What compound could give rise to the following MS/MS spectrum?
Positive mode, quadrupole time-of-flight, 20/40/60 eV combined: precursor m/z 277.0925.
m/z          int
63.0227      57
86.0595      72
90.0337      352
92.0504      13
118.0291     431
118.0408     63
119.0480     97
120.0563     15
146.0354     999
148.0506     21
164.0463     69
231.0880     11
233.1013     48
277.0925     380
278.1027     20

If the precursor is [M+H]+, then M = 277.0925 - 1.0073 = 276.0852 Da.
33 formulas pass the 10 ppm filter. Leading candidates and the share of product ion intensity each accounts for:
C12H12N4O4 -2.3 ppm, 99%
C11H15F2N2O2P +4.7 ppm, 96%
C13H8N8 -7.1 ppm, 93%
C10H17N2O5P -8.3 ppm, 78%
C5H12ClF3N8 +9.7 ppm, 94%
Assigned: C12H12N4O4; ppm error -2.3; rings + double bonds 9.
Can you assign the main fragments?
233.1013 C11H13N4O2+, loss of carbon dioxide (CO2)
146.0354 C7H4N3O+, loss of C5H9NO3
118.0408 C6H4N3+, loss of C6H9NO4
86.0595 C4H8NO+, loss of C8H5N3O3
63.0227 C5H3+, loss of C7H10N4O4
Candidate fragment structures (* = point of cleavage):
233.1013 *C1COCCN1C(=O)c1ccc2[nH]nnc2c1
146.0354 *C(=O)c1ccc2[nH]nnc2c1
118.0408 *c1ccc2[nH]nnc2c1
86.0595 *C1COCCN1*
What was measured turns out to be O=C(O)C1COCCN1C(=O)c1ccc2[nH]nnc2c1, i.e. C12H12N4O4.
Stereoisomers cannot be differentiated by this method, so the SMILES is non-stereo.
